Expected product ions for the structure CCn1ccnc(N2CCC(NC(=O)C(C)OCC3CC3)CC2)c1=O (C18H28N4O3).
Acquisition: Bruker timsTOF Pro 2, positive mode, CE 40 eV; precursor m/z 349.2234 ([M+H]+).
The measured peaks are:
152.082 <100> [C7H10N3O+]
206.129 <70> [C11H16N3O+]
178.098 <35> [C9H12N3O+]
204.114 <15> [C11H14N3O+]
205.121 <10>
295.177 <8> [C14H23N4O3+]
176.083 <8> [C9H10N3O+]
124.051 <8> [C5H6N3O+]
156.103 <5> [C8H14NO2+]
150.067 <5> [C7H8N3O+]
188.095 <5> [C11H12N2O+]
139.075 <5> [C8H11O2+]
125.072 <3> [C6H9N2O+]
140.083 <3> [C6H10N3O+]
191.105 <2>
177.104 <2> [C10H13N2O+]
